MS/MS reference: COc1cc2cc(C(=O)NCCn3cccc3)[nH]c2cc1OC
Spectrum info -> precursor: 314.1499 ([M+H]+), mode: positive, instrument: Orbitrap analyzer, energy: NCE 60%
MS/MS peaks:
149.0596:100
161.0471:6 <C9H7NO2+>
176.0706:47 <C10H10NO2+>
191.0577:9 <C10H9NO3+>
204.0656:32 <C11H10NO3+>
